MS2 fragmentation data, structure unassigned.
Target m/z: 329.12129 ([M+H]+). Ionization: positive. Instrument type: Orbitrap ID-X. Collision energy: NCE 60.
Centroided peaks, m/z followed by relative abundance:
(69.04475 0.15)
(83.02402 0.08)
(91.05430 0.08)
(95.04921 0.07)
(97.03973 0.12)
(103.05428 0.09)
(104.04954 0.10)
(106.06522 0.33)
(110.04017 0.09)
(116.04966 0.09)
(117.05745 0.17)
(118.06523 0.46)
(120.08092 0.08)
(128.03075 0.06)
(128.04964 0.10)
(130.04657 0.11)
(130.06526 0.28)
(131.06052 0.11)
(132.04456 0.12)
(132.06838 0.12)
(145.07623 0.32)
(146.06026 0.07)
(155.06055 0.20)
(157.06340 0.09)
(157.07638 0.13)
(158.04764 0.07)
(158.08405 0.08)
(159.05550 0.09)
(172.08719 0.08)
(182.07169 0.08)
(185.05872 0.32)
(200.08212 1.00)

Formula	C17H14F2N4O
Groups	urea; benzene ring; pyrazole; aryl fluoride
Smiles	Cn1ncc(NC(=O)Nc2ccc(F)cc2F)c1-c1ccccc1
